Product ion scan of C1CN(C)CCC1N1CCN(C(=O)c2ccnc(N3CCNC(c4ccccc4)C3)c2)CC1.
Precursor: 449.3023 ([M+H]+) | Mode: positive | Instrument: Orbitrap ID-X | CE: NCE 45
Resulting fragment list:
55.0543 63
70.0652 131
98.0966 999
100.1123 25
161.0967 26
167.1186 20
225.1974 88
330.2308 105
449.3053 70
